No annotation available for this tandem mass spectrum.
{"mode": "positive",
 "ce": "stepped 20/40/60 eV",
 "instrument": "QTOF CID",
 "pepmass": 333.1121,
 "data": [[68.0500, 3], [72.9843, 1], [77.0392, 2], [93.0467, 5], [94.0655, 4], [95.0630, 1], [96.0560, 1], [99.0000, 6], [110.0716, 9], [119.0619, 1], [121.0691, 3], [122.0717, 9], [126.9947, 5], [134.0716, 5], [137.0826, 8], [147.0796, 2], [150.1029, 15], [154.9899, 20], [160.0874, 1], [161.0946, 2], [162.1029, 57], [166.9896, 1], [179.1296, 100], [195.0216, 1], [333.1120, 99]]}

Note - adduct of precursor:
[M+H]+
What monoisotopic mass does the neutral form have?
332.1040
Assign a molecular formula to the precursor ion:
C16H18ClN4O2+
Neutral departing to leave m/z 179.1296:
C7H3ClO2
What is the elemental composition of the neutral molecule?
C16H17ClN4O2
Identify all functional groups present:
amide, phenol, benzene ring, aryl chloride
Suggested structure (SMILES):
O=C(NCc1nnc(C2CC2)n1C1CC1)c1cc(Cl)ccc1O
